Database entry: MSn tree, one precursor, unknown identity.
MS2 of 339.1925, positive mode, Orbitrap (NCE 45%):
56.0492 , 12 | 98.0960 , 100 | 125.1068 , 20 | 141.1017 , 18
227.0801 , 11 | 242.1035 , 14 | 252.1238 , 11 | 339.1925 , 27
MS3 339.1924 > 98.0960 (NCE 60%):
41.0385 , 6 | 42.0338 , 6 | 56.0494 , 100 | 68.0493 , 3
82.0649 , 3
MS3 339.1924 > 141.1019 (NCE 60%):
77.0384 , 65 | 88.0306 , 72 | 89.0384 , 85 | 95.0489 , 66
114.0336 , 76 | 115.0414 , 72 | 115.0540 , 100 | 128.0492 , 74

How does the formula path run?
C18H23N6O+ -(C12H11N5O)-> C6H12N+
adduct: [M+H]+
formula: C18H22N6O
smiles: Cc1cccc(Nc2nc3nonc3nc2N2CCC(C)CC2)c1C
